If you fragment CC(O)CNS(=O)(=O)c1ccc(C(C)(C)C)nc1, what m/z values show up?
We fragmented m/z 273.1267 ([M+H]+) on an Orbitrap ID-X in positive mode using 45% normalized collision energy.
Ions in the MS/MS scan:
135.1042 (100, C9H13N+), 215.0850 (13, C9H15N2O2S+), 167.0941 (13), 166.9953 (10), 136.1120 (10, C9H14N+), 152.1069 (9), 273.1267 (9, C12H21N2O3S+), 134.0964 (7, C9H12N+)
